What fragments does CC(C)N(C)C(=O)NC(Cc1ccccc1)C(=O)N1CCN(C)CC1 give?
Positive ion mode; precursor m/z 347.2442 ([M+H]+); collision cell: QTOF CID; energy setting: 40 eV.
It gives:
mz,intensity,formula
72.0447,5,C3H6NO+
100.0760,100,C5H10NO+
101.1077,19,C5H13N2+
127.0870,6,C6H11N2O+
146.0603,5,C9H8NO+
219.1499,7,C13H19N2O+
231.1126,4,C13H15N2O2+
274.1557,5,C15H20N3O2+
CCS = 183.8
